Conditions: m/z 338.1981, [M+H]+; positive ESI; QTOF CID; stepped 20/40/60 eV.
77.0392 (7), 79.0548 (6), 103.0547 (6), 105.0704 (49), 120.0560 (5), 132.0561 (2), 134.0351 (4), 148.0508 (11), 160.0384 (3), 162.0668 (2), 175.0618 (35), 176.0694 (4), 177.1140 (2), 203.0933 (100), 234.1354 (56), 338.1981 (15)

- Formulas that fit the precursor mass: C19H23N5O (+1.7 ppm), C17H28N3O2P (-3.2 ppm), C11H27N7O3S (+3.6 ppm), C18H28ClN3O (-3.8 ppm), C15H29ClFN3O2 (-7.1 ppm); 23 CHNOPSFCl formulas within 10 ppm
- What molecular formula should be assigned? C19H23N5O
- What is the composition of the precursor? C19H24N5O+
- Fragment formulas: 234.1354 C11H16N5O+; 203.0933 C10H11N4O+; 175.0618 C8H7N4O+; 148.0508 C7H6N3O+; 105.0704 C8H9+; 103.0547 C8H7+; 79.0548 C6H7+; 77.0392 C6H5+
- Key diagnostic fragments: 77.0392 = phenyl
- Which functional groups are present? amide, benzene ring, pyrazole
- Tentative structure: CCn1cc(C(=O)N(C)C(C)c2ccccc2)c(-c2cnn(C)c2)n1
